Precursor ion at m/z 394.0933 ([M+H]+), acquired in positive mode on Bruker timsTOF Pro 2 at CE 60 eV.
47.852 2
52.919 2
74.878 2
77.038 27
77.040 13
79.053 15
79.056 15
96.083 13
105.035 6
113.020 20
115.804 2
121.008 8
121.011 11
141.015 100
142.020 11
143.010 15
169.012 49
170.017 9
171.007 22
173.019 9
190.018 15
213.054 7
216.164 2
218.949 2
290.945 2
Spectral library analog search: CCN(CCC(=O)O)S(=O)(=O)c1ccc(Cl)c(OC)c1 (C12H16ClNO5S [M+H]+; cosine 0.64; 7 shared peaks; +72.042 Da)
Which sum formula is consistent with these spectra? C16H18F3NO5S
Identity: 4-{8-oxa-2-azaspiro[4.5]decane-2-sulfonyl}-2-(trifluoromethyl)benzoic acid
Compound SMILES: O=C(O)c1ccc(S(=O)(=O)N2CCC3(CCOCC3)C2)cc1C(F)(F)F
